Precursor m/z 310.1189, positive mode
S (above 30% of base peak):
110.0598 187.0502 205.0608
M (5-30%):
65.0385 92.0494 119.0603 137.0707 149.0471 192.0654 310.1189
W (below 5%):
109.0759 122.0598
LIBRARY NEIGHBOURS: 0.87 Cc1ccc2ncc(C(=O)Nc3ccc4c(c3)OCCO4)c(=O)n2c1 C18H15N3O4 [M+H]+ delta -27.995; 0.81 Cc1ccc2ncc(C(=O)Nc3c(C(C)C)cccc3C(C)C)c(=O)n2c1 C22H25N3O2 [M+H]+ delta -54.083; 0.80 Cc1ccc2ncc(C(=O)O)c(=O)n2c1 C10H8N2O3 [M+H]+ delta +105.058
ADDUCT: [M+H]+
FORMULA: C17H15N3O3
FRAGMENTS: 187.0502 C10H7N2O2+; 149.0471 C8H7NO2+; 119.0603 C7H7N2+; 110.0598 C6H8NO+; 92.0494 C6H6N+; 65.0385 C5H5+
SMILES: COc1ccc(NC(=O)c2cnc3c(C)cccn3c2=O)cc1
INSTRUMENT: Orbitrap ID-X, MSn scans merged into one pseudo-MS2
COLLISION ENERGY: NCE 20/30/40/60 merged
